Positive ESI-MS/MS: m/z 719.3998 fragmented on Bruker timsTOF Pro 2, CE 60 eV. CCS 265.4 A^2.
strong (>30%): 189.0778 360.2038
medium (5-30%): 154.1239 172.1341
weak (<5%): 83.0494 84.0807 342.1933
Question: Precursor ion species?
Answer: [2M+H]+
Question: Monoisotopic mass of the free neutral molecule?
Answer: 359.1957
Question: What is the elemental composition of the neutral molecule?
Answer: C18H25N5O3
Question: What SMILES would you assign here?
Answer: Cc1nn(C)c2ncc(NC(=O)N3CC(C)(C)OC4(CCOC4)C3)cc12
